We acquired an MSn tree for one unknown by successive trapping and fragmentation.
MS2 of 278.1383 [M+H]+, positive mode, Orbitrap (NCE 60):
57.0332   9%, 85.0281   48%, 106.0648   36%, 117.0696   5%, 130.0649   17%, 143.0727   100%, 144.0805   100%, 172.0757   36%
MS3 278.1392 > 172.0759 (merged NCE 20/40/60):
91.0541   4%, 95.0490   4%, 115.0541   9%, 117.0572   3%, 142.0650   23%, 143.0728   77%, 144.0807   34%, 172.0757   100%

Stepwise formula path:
C15H20NO4+ -(C4H10O3)-> C11H10NO+
Question: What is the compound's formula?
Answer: C15H19NO4
Question: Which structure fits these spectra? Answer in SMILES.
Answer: CCOC1CC1C(=O)Nc1ccc(CCC(=O)O)cc1
